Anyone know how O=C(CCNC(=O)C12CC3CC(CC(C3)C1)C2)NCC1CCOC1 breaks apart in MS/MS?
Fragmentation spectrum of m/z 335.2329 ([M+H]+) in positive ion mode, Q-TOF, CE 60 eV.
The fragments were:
large [> 30 %]: 135.1174 [C10H15+]
medium [5–30 %]: 79.0542 [C6H7+] / 93.0703 [C7H9+] / 107.0861 [C8H11+]
small [≤ 5 %]: 77.0385 / 81.0697 [C6H9+] / 91.0544
CCS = 190.3
